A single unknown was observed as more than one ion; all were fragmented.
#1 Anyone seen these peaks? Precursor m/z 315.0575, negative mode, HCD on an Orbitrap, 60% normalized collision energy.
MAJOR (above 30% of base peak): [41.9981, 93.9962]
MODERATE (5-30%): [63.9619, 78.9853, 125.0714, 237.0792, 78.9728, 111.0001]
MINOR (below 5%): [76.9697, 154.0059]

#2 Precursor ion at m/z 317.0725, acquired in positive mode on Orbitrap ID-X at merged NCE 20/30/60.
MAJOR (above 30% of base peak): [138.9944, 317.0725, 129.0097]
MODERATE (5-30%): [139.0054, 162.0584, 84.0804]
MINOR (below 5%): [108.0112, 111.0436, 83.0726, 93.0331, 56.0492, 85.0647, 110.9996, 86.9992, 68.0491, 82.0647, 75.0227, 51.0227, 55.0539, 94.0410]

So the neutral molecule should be 316.0648 from 315.0575 as [M-H]-; 316.0652 from 317.0725 as [M+H]+.
formula	C13H17ClN2O3S
fragments	from the [M+H]+ precursor, 162.0584 C6H12NO2S+, 138.9944 C7H4ClO+, 84.0804 C5H10N+
smiles	CS(=O)(=O)N1CCCC(NC(=O)c2cccc(Cl)c2)C1
